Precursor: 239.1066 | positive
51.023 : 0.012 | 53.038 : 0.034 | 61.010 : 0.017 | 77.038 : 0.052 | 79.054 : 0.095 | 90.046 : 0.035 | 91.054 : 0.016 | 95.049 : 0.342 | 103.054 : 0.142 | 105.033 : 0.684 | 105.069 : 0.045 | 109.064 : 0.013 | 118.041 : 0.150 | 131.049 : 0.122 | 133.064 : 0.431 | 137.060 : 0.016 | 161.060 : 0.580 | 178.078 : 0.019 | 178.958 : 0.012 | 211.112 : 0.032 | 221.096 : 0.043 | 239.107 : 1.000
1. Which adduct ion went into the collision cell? [M+H]+
2. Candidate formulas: C16H14O2 (-0.2 ppm), C7H16FN4O2P (-0.7 ppm), C6H12F2N6O2 (+1.4 ppm), C8H18N2O4S (+2.5 ppm), C9H14N6S (-3.1 ppm); 9 CHNOPSFCl formulas within 5 ppm
3. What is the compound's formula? C16H14O2
4. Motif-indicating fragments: 105.033 = benzoyl, 77.038 = phenyl
5. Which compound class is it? Linear 1,3-diarylpropanoids
6. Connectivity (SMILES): COc1ccc(C=CC(=O)c2ccccc2)cc1
7. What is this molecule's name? 4-Methoxychalcone
8. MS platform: Orbitrap ID-X
9. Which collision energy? stepped or merged NCE 20/30/60
